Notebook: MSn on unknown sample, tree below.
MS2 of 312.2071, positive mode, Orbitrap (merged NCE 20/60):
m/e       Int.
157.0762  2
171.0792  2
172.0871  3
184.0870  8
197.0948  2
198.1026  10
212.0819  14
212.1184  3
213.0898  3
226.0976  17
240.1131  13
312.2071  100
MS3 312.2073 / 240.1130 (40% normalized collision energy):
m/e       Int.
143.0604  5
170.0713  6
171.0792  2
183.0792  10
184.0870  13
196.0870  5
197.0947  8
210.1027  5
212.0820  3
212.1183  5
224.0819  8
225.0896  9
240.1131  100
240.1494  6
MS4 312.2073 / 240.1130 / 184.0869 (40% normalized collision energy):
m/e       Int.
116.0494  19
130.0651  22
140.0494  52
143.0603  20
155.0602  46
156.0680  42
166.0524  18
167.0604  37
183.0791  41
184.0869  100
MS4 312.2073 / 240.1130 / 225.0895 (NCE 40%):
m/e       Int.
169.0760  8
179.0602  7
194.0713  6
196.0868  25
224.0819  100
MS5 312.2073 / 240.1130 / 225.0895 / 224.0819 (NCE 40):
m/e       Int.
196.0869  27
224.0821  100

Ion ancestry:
C19H26N3O+, minus C5H12 gives C14H14N3O+, minus C3H4O gives C11H10N3+
C19H26N3O+, minus C5H12 gives C14H14N3O+, minus CH3 gives C13H11N3O+, minus H gives C13H10N3O+
adduct: [M+H]+
formula: C19H25N3O
class: 3-pyridinecarbonitriles
smiles: CCCCCc1nc(N)c(C#N)c(-c2ccco2)c1CCCC
name: 2-amino-5-butyl-4-(furan-2-yl)-6-pentylpyridine-3-carbonitrile
